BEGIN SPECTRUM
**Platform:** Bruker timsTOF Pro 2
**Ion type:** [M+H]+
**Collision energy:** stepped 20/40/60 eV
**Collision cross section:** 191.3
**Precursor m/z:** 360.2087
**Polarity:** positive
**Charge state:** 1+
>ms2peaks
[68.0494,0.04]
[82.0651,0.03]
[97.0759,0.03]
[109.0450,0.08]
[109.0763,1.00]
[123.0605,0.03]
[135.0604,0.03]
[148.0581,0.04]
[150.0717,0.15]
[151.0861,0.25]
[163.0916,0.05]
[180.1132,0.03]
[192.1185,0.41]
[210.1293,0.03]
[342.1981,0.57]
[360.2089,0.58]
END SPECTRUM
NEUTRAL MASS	359.2009
FORMULA	C20H26FN3O2
SMILES	c1ccc(F)c(CC2(O)CCN(C(=O)CCc3cn(C)nc3C)CC2)c1
